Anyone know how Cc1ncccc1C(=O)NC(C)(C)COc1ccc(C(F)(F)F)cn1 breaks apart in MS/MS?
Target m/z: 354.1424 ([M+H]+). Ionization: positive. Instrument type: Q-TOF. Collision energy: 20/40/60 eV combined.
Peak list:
# Peak m/z  Abundance  label
92.050  22.6
119.061  10.4  C7H7N2+
120.045  25.8  C7H6NO+
137.071  12.5  C7H9N2O+
191.118  100.0
